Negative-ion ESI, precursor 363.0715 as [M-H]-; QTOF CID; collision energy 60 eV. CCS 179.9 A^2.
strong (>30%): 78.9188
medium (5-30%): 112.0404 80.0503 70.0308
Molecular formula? C17H21BrN2O2. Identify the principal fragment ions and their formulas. 112.0404 C5H6NO2-; 78.9188 Br-; 70.0308 C3H4NO-. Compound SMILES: C1NC(=O)CCC1C(=O)NC1c2cccc(Br)c2CC1(C)C.
